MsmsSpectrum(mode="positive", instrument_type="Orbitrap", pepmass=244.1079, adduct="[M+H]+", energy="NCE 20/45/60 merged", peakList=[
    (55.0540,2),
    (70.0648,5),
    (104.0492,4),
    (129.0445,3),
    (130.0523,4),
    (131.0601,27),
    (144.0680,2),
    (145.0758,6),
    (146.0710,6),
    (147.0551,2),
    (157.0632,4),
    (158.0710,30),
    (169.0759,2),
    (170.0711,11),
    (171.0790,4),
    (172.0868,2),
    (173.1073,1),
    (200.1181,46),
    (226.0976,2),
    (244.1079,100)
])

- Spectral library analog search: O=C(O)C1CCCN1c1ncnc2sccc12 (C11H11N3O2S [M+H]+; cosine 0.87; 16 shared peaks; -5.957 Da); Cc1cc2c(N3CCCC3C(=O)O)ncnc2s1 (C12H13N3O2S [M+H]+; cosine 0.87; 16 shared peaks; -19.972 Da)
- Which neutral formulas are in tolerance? C13H13N3O2 (-0.6 ppm), C10H17ClF3N (+1.9 ppm), C8H16F3N3S (-4.4 ppm), C7H19Cl2N5 (-4.6 ppm); 7 CHNOPSFCl formulas within 5 ppm
- State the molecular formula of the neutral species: C13H13N3O2
- So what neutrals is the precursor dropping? CO2 (carbon dioxide) to 200.1181
- Structure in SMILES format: O=C(O)C1CCCN1c1ncnc2ccccc12
